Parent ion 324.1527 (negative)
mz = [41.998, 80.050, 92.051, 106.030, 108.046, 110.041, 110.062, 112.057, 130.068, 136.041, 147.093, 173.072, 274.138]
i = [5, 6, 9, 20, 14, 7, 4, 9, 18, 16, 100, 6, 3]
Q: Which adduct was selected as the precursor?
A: [M-H]-
Q: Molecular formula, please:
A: C16H21F2N3O2
Q: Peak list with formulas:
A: 147.093 C9H11N2-; 136.041 C7H6NO2-; 130.068 C6H9FNO-; 112.057 C6H7FN-; 108.046 C6H6NO-
Q: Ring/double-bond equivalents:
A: 7
Q: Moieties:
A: alcohol; urea; pyridine; piperidine
Q: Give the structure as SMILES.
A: O=C(Nc1cnc2c(c1)CCCC2)N1CCC(F)(F)C(CO)C1
Q: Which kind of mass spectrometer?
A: Orbitrap ID-X
Q: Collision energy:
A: NCE 45%
